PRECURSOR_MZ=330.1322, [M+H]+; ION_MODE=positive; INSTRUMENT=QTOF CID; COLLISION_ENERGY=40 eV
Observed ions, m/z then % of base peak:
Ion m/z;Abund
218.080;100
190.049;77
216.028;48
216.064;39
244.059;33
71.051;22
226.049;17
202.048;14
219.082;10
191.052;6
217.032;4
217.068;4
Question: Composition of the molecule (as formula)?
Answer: C16H18F3NO3
Question: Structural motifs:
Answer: amide; benzene ring; trifluoromethyl
Question: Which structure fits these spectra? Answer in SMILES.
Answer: c12ccc(OC(F)(F)F)cc1CCCN2C(=O)CC1CCCO1
Question: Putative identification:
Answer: 2-(oxolan-2-yl)-1-[6-(trifluoromethoxy)-1,2,3,4-tetrahydroquinolin-1-yl]ethan-1-one
